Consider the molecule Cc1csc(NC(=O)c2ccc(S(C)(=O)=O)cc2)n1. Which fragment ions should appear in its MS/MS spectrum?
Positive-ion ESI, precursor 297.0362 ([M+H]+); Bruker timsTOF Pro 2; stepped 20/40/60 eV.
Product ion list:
92.026 4
93.034 14
104.026 4 C7H4O+
120.021 3
121.029 59
183.012 80 C8H7O3S+
200.041 3 C11H8N2S+
279.026 22 C12H11N2O2S2+
297.037 100 C12H13N2O3S2+
